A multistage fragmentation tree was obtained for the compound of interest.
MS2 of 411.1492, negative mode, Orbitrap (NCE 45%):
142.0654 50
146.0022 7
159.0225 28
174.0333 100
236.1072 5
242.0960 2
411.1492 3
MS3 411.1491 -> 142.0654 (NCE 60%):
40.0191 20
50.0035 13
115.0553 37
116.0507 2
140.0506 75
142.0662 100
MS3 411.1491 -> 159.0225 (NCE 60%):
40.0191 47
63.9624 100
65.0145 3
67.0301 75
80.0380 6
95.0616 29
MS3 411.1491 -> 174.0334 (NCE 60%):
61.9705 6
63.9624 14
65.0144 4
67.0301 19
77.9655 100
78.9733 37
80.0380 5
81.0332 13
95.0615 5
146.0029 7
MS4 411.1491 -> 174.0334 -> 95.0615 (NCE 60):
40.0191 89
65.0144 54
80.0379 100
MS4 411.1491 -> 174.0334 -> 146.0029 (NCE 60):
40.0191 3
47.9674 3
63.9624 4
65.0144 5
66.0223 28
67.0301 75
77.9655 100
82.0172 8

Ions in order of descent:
C21H23N4O3S- -(C16H16N2O)-> C5H7N2O2S-
C21H23N4O3S- -(C16H15NO)-> C5H8N3O2S- -(HNO2S)-> C5H7N2-
C21H23N4O3S- -(C16H15NO)-> C5H8N3O2S- -(C2H4)-> C3H4N3O2S-
By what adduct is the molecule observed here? [M-H]-
Neutral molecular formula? C21H24N4O3S
Compound: 1-[(1-ETHYL-1H-IMIDAZOL-4-YL)SULFONYL]-N-(NAPHTHALEN-1-YL)PIPERIDINE-4-CARBOXAMIDE
Enter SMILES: C1CN(S(=O)(=O)c2cn(CC)cn2)CCC1C(=O)Nc1cccc2ccccc12
